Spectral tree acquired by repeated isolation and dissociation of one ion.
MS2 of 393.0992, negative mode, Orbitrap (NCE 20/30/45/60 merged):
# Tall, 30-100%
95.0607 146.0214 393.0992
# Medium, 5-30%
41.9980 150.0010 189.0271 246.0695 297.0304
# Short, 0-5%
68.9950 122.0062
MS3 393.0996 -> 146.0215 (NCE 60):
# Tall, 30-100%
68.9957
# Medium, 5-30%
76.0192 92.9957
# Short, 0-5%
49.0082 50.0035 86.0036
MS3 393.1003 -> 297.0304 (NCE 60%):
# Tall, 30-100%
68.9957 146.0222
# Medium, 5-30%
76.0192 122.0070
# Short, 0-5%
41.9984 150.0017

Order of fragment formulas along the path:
C18H16F3N4OS- -(C12H13N3OS)-> C6H3F3N-
adduct	[M-H]-
formula	C18H17F3N4OS
smiles	O=C(NCC(c1ccsc1)n1nc(C)cc1C)c1ccc(C(F)(F)F)nc1
